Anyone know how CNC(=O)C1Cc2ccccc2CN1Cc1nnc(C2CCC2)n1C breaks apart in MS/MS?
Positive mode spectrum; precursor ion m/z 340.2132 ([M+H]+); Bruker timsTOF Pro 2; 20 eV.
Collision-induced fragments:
strong (>30%): 281.177 [C17H21N4+]
medium (5-30%): 132.081 [C9H10N+] 203.118 [C12H15N2O+] 340.214 [C19H26N5O+]
weak (<5%): 144.081 [C10H10N+] 150.104 [C8H12N3+] 309.171 [C18H21N4O+]
CCS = 185.1
